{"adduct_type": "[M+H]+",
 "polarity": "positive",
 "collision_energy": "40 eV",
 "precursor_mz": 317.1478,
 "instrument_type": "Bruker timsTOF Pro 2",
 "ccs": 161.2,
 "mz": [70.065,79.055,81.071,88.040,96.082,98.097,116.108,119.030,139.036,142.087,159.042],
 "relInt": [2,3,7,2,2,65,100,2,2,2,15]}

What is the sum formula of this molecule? C15H19F3N2O2. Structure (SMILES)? O=C(NCCc1cc(F)c(F)c(F)c1)N1CCCC(CO)C1.
